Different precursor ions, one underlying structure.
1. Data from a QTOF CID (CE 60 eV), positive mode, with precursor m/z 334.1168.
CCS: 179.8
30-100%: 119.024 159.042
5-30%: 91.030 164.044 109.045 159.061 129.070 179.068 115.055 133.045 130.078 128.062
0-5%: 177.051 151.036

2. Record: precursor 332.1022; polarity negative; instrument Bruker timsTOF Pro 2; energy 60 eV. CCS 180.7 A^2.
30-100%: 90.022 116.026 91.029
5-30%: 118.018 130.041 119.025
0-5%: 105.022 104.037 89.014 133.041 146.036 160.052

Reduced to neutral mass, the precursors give 333.1095 from 334.1168 as [M+H]+; 333.1095 from 332.1022 as [M-H]-.
Question: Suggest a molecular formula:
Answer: C17H14F3N3O
Question: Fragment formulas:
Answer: from the [M+H]+ precursor, 159.061 C11H8F+; 159.042 C8H6F3+; 119.024 C6H3N2O+; 109.045 C7H6F+; 91.030 C5H3N2+
Question: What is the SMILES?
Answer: C1C(c2cccc(C(F)(F)F)c2)CCN1C(=O)c1c[nH]c(C#N)c1
